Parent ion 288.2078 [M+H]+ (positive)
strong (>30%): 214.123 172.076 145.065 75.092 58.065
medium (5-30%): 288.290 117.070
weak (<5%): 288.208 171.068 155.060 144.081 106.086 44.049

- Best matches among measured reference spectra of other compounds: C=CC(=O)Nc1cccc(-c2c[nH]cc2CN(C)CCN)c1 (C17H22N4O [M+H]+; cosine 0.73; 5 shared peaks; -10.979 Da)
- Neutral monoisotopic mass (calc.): 287.1998
- Determine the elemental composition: C17H25N3O
- How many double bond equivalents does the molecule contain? 7
- What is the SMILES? CC(C)Oc1ccc(-c2c[nH]cc2CN(C)CCN)cc1
- MS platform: Orbitrap ID-X
- Which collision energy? stepped or merged NCE 20/30/60
